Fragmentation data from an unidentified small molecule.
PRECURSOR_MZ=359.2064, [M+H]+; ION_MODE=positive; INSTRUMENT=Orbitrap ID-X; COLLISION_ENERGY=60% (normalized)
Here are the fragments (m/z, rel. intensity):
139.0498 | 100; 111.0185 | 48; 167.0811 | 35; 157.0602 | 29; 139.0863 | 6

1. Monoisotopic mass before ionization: 358.2005
2. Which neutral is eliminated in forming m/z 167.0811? C11H16N2O
3. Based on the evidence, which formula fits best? C19H26N4O3
4. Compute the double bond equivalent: 9
5. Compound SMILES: CCOc1nn(CC)cc1C(=O)N1CCN(c2ccccc2OC)CC1
